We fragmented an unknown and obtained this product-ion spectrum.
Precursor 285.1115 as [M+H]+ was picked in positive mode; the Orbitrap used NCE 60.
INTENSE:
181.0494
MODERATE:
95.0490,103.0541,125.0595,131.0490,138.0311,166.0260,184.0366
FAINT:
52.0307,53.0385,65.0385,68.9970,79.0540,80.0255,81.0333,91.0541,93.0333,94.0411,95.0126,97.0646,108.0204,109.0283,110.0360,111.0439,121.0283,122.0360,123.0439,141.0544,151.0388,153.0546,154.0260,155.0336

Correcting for [M+H]+, the parent compound comes out at 285.1115 - 1.0073 = 284.1042 Da.
Got 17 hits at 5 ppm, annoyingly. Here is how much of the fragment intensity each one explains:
C7H14F2N6O4 -0.8 ppm, 87%
C15H18F2OS -1.5 ppm, 83%
C17H16O4 -2.2 ppm, 93%
Consensus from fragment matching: C17H16O4 (-2.2 ppm error, RDBE 10).
Identify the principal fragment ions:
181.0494 C9H9O4+, loss of C8H8
166.0260 C8H6O4+, loss of C9H11
151.0388 C8H7O3+, loss of C9H10O
138.0311 C7H6O3+, loss of C10H11O
131.0490 C9H7O+, loss of C8H10O3
125.0595 C7H9O2+, loss of C10H8O2
110.0360 C6H6O2+, loss of C11H11O2
103.0541 C8H7+, loss of C9H10O4
95.0490 C6H7O+, loss of C11H10O3
Structural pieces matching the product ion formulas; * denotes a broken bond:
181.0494 *C(=O)c1c(O)cc(OC)cc1OC
151.0388 *c1c(O)cc(OC)cc1OC
131.0490 *C(=O)C=Cc1ccccc1
103.0541 *C=Cc1ccccc1
The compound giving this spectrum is Flavokawain b, C17H16O4, SMILES COc1cc(O)c(C(=O)C=Cc2ccccc2)c(OC)c1.
Stereochemistry: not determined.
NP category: Shikimates and Phenylpropanoids / Flavonoids / Chalcones
Which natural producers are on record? Piper methysticum, Piper majusculum, Persicaria ferruginea, Alpinia zerumbet and others
